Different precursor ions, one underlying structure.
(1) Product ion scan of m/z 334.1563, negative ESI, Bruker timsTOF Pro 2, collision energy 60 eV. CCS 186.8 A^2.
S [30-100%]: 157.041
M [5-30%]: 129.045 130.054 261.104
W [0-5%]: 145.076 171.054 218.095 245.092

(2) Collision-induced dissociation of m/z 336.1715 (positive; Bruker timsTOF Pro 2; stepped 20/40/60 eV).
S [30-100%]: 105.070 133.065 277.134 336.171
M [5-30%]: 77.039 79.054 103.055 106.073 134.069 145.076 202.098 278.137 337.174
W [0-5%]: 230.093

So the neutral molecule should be 335.1636 from 334.1563 as [M-H]-, 335.1642 from 336.1715 as [M+H]+.
{"formula": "C20H21N3O2", "fragments": "from the [M-H]- precursor, 261.104 C17H13N2O-; 157.041 C9H5N2O-; 130.054 C8H6N2-; 129.045 C8H5N2-", "smiles": "CNC(=O)Cn1ccc2ccc(NC(=O)c3ccc(C)cc3C)cc21"}
